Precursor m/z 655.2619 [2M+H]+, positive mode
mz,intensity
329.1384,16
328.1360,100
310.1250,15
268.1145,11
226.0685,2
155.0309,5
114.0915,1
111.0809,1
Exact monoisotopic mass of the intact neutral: 327.1282. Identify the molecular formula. C16H19F2NO4. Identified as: 3-[1-(2,5-difluoro-4-methylphenyl)-N-[(oxolan-2-yl)methyl]formamido]propanoic acid. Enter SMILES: Cc1cc(F)c(C(=O)N(CCC(=O)O)CC2CCCO2)cc1F. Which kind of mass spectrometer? Bruker timsTOF Pro 2. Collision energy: 40 eV. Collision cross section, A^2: 242.1.
